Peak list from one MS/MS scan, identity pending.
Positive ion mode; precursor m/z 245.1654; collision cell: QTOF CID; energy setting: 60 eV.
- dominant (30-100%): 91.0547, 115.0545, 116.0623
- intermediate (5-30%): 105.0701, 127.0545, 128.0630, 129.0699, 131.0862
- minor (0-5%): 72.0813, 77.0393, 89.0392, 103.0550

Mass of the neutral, [M+H]+ basis: 245.1654 - 1.0073 = 244.1581 Da
Accurate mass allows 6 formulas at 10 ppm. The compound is C15H20N2O (+2.3 ppm, 7 rings plus double bonds).
Explained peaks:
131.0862 C10H11+, loss of C5H10N2O
129.0699 C10H9+, loss of C5H12N2O
128.0630 C10H8+, loss of C5H13N2O
127.0545 C10H7+, loss of C5H14N2O
116.0623 C9H8+, loss of C6H13N2O
115.0545 C9H7+, loss of C6H14N2O
105.0701 C8H9+, loss of C7H12N2O
91.0547 C7H7+, loss of C8H14N2O; benzyl/tropylium
89.0392 C7H5+, loss of C8H16N2O
Fragment-to-structure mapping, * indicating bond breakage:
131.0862 *C1CCc2c(C)cccc21
129.0699 *C1CCc2c(C)cccc21
116.0623 *c1cccc2c1CCC2*
115.0545 *c1cccc2c1CCC2*
Best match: C=CCN(C)C(=O)NC1CCc2c(C)cccc21 [C15H20N2O]
